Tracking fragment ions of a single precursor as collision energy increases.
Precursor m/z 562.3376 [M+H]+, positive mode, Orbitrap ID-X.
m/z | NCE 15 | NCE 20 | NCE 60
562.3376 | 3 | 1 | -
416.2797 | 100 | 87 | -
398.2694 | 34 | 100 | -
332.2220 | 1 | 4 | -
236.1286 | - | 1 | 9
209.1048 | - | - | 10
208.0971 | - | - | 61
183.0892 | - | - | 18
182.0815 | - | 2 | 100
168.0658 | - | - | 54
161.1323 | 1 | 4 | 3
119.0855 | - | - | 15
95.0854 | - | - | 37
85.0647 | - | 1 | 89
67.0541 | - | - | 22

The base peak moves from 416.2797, C25H38NO4+, at the lowest energy to 182.0815, C9H12NO3+, at the highest.
- Provide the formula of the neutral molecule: C31H47NO8
- Based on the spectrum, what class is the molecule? Prenol lipids / Sesquiterpenoids
- What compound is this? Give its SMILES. CC=C(C)C(O)C(C)C=C(C)C=CCC(C)=CCc1nc(OC)c(OC)c(OC2OC(C)C(O)C(O)C2O)c1C
- Molecule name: 3'-Deoxytalopiericidin A1
